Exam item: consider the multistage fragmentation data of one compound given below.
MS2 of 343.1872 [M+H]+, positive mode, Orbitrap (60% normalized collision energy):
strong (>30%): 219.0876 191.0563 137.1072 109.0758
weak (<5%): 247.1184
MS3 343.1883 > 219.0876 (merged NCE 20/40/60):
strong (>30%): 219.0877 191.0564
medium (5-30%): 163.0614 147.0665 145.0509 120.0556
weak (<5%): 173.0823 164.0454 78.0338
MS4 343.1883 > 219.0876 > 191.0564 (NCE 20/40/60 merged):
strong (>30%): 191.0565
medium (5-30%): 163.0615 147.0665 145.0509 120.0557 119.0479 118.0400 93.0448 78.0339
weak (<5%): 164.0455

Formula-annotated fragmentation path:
C17H23N6O2+ -(C7H12N2)-> C10H11N4O2+ -(C2H4)-> C8H7N4O2+
Empirical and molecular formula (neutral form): C17H22N6O2. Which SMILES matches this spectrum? CCn1c(NCCCn2nc(C)cc2C)nc2cc(C(=O)O)cnc21. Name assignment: 2-{[3-(3,5-dimethyl-1H-pyrazol-1-yl)propyl]amino}-3-ethyl-3H-imidazo[4,5-b]pyridine-6-carboxylic acid.
